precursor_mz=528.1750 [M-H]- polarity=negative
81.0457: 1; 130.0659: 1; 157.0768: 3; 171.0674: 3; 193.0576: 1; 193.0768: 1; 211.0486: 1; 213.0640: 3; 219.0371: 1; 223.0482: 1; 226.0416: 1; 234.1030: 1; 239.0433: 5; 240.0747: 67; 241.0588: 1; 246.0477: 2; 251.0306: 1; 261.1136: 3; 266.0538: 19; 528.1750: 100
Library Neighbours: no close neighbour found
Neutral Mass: 529.1838
Formula: C28H22F3N7O
Precursor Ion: C28H21F3N7O-
Class: Benzenoids > Benzene and substituted derivatives > Anilides
Smiles: Cc1cn(-c2cc(NC(=O)c3ccc(C)c(Nc4nccc(-c5cccnc5)n4)c3)cc(C(F)(F)F)c2)cn1
Name: Nilotinib
Instrument: Orbitrap ID-X
Collision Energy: stepped or merged NCE 20/60
